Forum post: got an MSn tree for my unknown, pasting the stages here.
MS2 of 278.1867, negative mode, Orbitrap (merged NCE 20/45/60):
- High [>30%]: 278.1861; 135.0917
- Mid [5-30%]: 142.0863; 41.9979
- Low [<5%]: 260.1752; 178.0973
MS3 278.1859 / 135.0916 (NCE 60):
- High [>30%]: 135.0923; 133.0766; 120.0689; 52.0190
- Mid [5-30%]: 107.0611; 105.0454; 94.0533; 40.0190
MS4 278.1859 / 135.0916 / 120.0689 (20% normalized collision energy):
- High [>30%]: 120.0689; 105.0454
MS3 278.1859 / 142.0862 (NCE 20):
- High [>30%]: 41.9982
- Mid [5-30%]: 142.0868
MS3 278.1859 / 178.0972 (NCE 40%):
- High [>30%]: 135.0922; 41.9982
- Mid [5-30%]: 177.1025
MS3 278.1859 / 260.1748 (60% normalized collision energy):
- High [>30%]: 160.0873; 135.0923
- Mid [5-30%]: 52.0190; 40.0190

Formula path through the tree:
C15H24N3O2-, minus C6H12O gives C9H12N3O-
C15H24N3O2-, minus H2O gives C15H22N3O-
How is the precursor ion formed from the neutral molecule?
[M-H]-
Chemical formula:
C15H25N3O2
Q: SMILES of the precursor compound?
CCC(C)C(CO)NC(=O)c1n[nH]c2c1CCCCC2
